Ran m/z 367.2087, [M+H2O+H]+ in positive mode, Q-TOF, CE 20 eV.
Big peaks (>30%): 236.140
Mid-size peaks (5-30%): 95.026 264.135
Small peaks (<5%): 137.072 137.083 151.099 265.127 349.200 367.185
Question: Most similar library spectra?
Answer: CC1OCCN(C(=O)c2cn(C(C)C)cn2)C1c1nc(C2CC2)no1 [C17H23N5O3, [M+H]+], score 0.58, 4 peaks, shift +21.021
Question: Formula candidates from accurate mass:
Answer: C16H24N6O3 (-0.4 ppm), C16H29F5S (-0.4 ppm), C18H30F2O2S (-7.5 ppm), C16H24F4N4 (-8.2 ppm); 35 CHNOPSFCl formulas within 10 ppm
Question: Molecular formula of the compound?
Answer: C16H24N6O3
Question: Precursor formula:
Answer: C16H27N6O4+
Question: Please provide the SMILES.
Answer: CC(C)n1cnc(C(=O)N2CC(OC)CC2c2n[nH]c(=O)n2CC)c1
